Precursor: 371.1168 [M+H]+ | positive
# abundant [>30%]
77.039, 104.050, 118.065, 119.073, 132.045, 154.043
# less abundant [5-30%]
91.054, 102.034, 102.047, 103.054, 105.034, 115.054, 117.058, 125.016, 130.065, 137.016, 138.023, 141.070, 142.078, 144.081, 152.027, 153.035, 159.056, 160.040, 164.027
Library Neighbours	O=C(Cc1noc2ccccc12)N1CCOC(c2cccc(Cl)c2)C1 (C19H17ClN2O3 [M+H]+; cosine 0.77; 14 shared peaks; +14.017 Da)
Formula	C20H19ClN2O3
Groups	amide; benzene ring; morpholine; aryl chloride
Smiles	CC1COC(c2cccc(Cl)c2)CN1C(=O)Cc1noc2ccccc12
Instrument	Bruker timsTOF Pro 2
Collision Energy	60 eV
Ccs	177.8
